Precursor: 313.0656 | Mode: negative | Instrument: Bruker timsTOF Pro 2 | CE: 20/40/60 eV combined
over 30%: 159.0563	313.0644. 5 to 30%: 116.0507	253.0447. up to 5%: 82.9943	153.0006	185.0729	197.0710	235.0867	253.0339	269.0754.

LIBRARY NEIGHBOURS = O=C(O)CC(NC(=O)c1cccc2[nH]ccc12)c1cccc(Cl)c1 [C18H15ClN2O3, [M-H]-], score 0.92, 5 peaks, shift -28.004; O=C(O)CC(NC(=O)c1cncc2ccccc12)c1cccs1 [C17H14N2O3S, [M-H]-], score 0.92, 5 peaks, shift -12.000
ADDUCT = [M-H]-
CANDIDATE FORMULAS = C16H14N2O3S (+1.2 ppm), C9H20ClN4O2PS (-1.4 ppm), C12H18F3O2PS (+3.7 ppm), C13H12F2N2O5 (+4.6 ppm); 67 CHNOPSFCl formulas within 10 ppm
FORMULA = C16H14N2O3S
FRAGMENTS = 253.0447 C14H9N2OS-, 159.0563 C9H7N2O-, 116.0507 C8H6N-
GROUPS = carboxylic acid, amide, benzene ring, indole, thiophene
SMILES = O=C(O)CC(NC(=O)c1ccc2cc[nH]c2c1)c1cccs1
